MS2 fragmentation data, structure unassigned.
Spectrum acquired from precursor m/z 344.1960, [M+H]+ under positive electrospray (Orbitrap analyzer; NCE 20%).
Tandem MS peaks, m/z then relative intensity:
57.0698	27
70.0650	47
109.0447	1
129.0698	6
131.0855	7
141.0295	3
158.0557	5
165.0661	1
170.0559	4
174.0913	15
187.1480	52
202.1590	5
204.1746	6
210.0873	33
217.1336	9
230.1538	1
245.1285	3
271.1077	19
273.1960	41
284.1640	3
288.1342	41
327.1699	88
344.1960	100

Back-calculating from [M+H]+, 344.1960 - 1.0073 yields a neutral mass of 343.1887 Da.
5 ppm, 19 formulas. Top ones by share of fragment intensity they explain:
C9H23F2N9O3 -1.4 ppm, 88%
C17H27F2N3S -1.9 ppm, 82%
C19H25N3O3 -2.5 ppm, 100%
C10H27FN7O3P -2.9 ppm, 86%
Of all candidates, C19H25N3O3 explains the product ions best (-2.5 ppm, RDBE 9).
Sub-formulas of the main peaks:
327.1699 C19H23N2O3+, loss of ammonia (H3N)
288.1342 C15H18N3O3+, loss of butene (C4H8)
273.1960 C17H25N2O+, loss of C2HNO2
187.1480 C14H19+, loss of C5H7N3O3
70.0650 C4H8N+, loss of C15H18N2O3; pyrrolinium (proline/pyrrolidine immonium)
Cleavage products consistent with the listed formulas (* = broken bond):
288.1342 *c1ccc(C2CCCN2C(=O)CC2NC(=O)NC2=O)cc1
273.1960 *NC(*)CC(=O)N1CCCC1c1ccc(C(C)(C)C)cc1
187.1480 *CCCC(*)c1ccc(C(C)(C)C)cc1
70.0650 *C1CCCN1*
The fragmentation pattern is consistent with CC(C)(C)c1ccc(C2CCCN2C(=O)CC2NC(=O)NC2=O)cc1, formula C19H25N3O3.
